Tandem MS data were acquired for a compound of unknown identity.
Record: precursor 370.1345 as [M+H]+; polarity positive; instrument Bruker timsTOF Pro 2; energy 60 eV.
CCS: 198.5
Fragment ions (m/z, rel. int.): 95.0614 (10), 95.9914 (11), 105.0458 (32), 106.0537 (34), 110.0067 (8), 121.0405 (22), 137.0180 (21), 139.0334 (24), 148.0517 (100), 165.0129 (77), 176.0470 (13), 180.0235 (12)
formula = C18H19N5O2S
smiles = Cc1nn(CC(C)C)c2sc(C(=O)Nc3ccc4[nH]c(=O)[nH]c4c3)cc12
